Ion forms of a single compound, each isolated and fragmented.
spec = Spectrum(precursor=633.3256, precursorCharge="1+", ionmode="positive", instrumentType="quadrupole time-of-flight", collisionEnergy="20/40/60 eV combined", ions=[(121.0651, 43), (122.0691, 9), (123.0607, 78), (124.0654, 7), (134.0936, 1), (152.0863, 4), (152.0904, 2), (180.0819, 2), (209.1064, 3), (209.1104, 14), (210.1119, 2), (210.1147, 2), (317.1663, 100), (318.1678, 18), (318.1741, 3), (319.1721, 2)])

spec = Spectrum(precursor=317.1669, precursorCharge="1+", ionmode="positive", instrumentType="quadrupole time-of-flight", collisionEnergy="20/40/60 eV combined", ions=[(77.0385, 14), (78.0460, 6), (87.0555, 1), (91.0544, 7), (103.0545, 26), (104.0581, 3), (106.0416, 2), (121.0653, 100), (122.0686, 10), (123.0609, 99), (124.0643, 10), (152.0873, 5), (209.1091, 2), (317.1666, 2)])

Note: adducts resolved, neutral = 316.1592 from 633.3256 as [2M+H]+; 316.1596 from 317.1669 as [M+H]+.
- Elemental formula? C18H21FN2O2
- Which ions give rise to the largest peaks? from the [M+H]+ precursor, 123.0609 C8H8F+, 121.0653 C8H9O+, 103.0545 C8H7+, 91.0544 C7H7+, 77.0385 C6H5+
- Structure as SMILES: COc1ccc(CNC(=O)N(C)C(C)c2ccc(F)cc2)cc1
